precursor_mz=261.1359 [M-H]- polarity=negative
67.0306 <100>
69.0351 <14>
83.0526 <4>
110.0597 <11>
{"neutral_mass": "262.1430", "candidate_formulas": "C13H18N4O2 (+0.8 ppm), C13H26OS2 (+2.6 ppm), C12H22O6 (+5.9 ppm), C12H23ClN2O2 (-6.2 ppm); 8 CHNOPSFCl formulas within 10 ppm", "formula": "C13H18N4O2", "fragments": "110.0597 C6H8NO-; 69.0351 C4H5O-; 67.0306 C3H3N2-", "smiles": "Cc1noc(C)c1CC(=O)NC(C)Cn1cccn1", "name": "2-(3,5-dimethyl-1,2-oxazol-4-yl)-N-[1-(1H-pyrazol-1-yl)propan-2-yl]acetamide", "instrument": "Bruker timsTOF Pro 2", "collision_energy": "40 eV", "ccs": "160.9"}
